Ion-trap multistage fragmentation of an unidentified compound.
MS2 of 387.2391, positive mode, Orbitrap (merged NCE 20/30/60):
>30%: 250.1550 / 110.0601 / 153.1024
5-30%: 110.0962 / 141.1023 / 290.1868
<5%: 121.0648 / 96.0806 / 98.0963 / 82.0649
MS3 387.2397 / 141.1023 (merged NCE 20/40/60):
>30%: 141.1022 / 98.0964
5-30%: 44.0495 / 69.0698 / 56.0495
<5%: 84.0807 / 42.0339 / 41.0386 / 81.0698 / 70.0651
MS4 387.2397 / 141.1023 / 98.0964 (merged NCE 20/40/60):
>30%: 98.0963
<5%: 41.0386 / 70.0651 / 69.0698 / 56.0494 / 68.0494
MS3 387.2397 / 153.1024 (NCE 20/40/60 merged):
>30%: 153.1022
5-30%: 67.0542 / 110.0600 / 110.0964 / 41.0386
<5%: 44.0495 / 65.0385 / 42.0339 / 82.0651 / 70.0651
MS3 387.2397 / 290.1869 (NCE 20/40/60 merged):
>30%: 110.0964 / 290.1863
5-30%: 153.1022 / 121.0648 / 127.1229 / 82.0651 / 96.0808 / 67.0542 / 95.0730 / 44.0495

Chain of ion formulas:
C21H31N4O3+, minus C14H18N2O2 gives C7H13N2O+, minus CHNO gives C6H12N+
C21H31N4O3+, minus C13H18N2O2 gives C8H13N2O+
C21H31N4O3+, minus C5H7NO gives C16H24N3O2+
What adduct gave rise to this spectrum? [M+H]+. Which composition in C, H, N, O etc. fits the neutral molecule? C21H30N4O3. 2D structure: Cc1nc(CN2CCC(CNC(=O)NCc3cccc(CO)c3)CC2)oc1C.
